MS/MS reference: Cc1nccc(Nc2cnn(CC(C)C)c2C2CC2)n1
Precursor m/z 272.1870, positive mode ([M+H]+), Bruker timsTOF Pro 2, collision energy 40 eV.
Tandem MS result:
# strong, > 30 %
148.088 [C8H10N3+], 158.072, 175.098, 216.125 [C11H14N5+], 272.187 [C15H22N5+]
# medium, 5–30 %
94.053 [C5H6N2+], 110.072 [C5H8N3+], 120.081 [C8H10N+], 122.073 [C6H8N3+], 131.062 [C8H7N2+], 231.161
Collision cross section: 170.6
